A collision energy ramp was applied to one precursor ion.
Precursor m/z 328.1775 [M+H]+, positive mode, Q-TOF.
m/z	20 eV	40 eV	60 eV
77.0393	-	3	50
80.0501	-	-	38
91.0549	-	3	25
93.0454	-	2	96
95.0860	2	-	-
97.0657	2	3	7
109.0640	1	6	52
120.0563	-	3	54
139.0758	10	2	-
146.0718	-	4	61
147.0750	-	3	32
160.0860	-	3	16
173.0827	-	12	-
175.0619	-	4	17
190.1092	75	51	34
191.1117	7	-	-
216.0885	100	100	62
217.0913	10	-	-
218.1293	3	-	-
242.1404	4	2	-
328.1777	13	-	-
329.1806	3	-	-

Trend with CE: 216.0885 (C10H10N5O+) dominant early, 93.0454 (C5H5N2+) dominant late.
{"fragments": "216.0885 C10H10N5O+, 190.1092 C9H12N5+, 173.0827 C9H9N4+, 160.0860 C9H10N3+, 146.0718 C8H8N3+, 139.0758 C8H11O2+, 120.0563 C6H6N3+, 109.0640 C7H9O+", "formula": "C17H21N5O2", "smiles": "Cc1ccc(-n2nc(C)cc2NC(=O)C2CCOC2C2CC2)nn1"}
